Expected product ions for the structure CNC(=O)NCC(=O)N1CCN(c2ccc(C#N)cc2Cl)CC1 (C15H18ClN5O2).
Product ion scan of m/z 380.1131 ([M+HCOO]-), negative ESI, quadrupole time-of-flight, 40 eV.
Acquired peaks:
113.035	100	C4H5N2O2-
151.007	43	C7H4ClN2-
155.057	3
155.060	3	C10H7N2-
164.012	5
194.048	11	C9H9ClN3-
220.065	71	C11H11ClN3-
CCS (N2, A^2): 184.2
